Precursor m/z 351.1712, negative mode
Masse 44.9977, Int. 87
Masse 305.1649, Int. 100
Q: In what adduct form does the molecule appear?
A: [M+HCOO]-
Q: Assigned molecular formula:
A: C20H22N2O
Q: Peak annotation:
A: 305.1649 C20H21N2O-
Q: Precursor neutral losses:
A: CH2O2 (formic acid from the adduct) to 305.1649
Q: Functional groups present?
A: amide; benzene ring; indole
Q: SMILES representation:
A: Cc1cc2cc(CNC(=O)CCCc3ccccc3)ccc2[nH]1
Q: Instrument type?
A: Orbitrap ID-X
Q: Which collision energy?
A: NCE 20
